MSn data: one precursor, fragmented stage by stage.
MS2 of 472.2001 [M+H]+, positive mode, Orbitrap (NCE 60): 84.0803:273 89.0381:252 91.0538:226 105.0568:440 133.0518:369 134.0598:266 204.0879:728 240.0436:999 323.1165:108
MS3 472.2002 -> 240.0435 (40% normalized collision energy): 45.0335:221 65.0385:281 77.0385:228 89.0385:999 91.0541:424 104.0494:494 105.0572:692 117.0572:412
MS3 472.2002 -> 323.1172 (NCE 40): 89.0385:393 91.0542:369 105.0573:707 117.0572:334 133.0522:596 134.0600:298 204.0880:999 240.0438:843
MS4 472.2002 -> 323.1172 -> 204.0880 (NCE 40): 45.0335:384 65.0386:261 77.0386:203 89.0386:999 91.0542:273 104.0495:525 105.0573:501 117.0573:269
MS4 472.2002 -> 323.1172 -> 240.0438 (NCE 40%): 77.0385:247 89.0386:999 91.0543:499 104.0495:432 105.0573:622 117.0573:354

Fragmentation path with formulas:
C23H30N5O4S+ -(C14H20N2O)-> C9H10N3O3S+
C23H30N5O4S+ -(C9H11NO)-> C14H19N4O3S+ -(C5H9N)-> C9H10N3O3S+
Q: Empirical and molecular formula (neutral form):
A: C23H29N5O4S
Q: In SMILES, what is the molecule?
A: CCc1ccccc1NC(=O)C1CCCCN1S(=O)(=O)c1ccc2c(c1)nnn2CCOC
